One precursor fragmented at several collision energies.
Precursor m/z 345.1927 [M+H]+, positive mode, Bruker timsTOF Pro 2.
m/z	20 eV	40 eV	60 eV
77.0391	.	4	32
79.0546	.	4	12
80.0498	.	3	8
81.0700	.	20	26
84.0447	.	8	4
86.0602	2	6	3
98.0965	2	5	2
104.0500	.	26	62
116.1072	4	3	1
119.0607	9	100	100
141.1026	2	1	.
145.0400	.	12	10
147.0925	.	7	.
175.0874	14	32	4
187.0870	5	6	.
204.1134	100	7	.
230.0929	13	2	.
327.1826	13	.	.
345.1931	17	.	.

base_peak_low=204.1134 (C11H14N3O+); base_peak_high=119.0607 (C7H7N2+)
{"formula": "C18H24N4O3", "smiles": "CC(CNC(=O)NCC1CCC(O)C1)c1nc(-c2ccccc2)no1"}
